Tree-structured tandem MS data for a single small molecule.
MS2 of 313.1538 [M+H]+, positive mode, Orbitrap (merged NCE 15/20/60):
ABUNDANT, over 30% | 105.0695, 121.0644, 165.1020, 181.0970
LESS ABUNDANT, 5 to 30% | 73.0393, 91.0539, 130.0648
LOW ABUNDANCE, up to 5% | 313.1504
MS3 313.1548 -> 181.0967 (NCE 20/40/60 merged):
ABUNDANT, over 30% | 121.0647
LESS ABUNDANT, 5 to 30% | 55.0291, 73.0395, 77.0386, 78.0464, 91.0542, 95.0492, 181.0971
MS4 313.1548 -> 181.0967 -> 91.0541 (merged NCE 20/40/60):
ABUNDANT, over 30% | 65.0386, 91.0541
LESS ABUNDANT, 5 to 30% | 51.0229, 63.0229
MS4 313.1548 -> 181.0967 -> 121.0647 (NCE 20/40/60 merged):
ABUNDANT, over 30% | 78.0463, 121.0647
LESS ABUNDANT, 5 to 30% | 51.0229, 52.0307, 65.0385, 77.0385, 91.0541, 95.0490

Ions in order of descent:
C18H21N2O3+ -(C9H8O)-> C9H13N2O2+ -(C2H6N2O2)-> C7H7+
C18H21N2O3+ -(C9H8O)-> C9H13N2O2+ -(CH4N2O)-> C8H9O+
From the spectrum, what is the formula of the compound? C18H20N2O3. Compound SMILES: COc1ccc(CC(=O)NNC(=O)CCc2ccccc2)cc1.
